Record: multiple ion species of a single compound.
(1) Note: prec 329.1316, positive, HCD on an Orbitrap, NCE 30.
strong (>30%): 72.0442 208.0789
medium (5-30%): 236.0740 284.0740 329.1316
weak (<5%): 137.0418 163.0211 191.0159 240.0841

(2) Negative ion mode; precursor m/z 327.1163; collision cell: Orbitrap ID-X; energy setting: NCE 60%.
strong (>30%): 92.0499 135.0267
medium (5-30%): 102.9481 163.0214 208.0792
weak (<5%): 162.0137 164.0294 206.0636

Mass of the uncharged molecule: 328.1243 from 329.1316 as [M+H]+, 328.1236 from 327.1163 as [M-H]-.
1. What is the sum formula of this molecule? C18H20N2O2S
2. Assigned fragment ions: from the [M-H]- precursor, 208.0792 C11H14NOS-; 206.0636 C11H12NOS-; 163.0214 C9H7OS-; 135.0267 C8H7S-; 92.0499 C6H6N-
3. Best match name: N2,N2-DIMETHYL-N5-PHENYL-4,5,6,7-TETRAHYDRO-1-BENZOTHIOPHENE-2,5-DICARBOXAMIDE
4. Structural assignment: N(C(=O)C1CCc2sc(C(=O)N(C)C)cc2C1)c1ccccc1
